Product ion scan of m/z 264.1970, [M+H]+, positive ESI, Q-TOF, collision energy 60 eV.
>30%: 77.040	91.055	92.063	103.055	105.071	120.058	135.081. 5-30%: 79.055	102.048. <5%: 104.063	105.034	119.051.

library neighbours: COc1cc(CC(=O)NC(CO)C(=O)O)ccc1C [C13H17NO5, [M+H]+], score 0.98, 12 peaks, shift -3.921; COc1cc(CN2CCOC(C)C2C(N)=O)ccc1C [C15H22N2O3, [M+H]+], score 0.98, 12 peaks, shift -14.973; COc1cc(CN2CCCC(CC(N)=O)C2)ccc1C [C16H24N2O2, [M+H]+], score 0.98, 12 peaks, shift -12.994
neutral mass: 263.1885
formula: C16H25NO2
fragments: 135.081 C9H11O+; 120.058 C8H8O+; 105.071 C8H9+; 103.055 C8H7+; 92.063 C7H8+; 91.055 C7H7+; 79.055 C6H7+; 77.040 C6H5+
diagnostic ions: 91.055 = benzyl/tropylium, 77.040 = phenyl
groups: alcohol; methoxy; tertiary amine; benzene ring; piperidine
smiles: CCC1(O)CCN(Cc2ccc(C)c(OC)c2)CC1
